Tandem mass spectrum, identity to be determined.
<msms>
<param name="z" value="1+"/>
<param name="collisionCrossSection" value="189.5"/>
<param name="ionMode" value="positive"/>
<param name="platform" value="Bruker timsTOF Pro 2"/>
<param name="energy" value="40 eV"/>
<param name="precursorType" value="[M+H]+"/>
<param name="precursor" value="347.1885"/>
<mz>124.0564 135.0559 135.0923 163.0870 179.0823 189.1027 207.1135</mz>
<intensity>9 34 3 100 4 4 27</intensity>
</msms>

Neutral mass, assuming [M+H]+: 347.1885 - 1.0073 = 346.1812 Da.
46 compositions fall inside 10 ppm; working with C18H23FN4O2 (+2.1 ppm; RDBE 9).
Main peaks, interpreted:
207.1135 C11H15N2O2+, loss of C7H9FN2
189.1027 C11H13N2O+, loss of C7H11FN2O
179.0823 C9H11N2O2+, loss of C9H13FN2
163.0870 C9H11N2O+, loss of C9H13FN2O
124.0564 C7H7FN+, loss of C11H17N3O2
Matched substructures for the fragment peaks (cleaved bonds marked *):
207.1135 *C(=O)c1c2c(nn1CC)C(C)OC(C)C2
179.0823 *C(=O)c1c2c(nn1*)C(C)OC(C)C2
124.0564 *Cc1nccc(C)c1F
Candidate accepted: CCn1nc2c(c1C(=O)NCc1nccc(C)c1F)CC(C)OC2C, C18H23FN4O2.
